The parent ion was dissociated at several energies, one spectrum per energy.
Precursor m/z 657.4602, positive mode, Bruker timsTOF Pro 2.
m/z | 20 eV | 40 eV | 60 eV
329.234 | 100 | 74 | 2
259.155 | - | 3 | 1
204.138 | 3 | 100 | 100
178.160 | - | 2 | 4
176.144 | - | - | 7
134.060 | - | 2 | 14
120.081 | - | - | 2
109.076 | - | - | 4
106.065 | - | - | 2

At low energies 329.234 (C19H29N4O+) dominates the spectrum; 204.138 (C13H18NO+) does so at high energies.
{"adduct": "[2M+H]+", "formula": "C19H28N4O", "smiles": "Cc1c(NCC(C)(C)C)cccc1C(=O)NCCc1cnn(C)c1"}
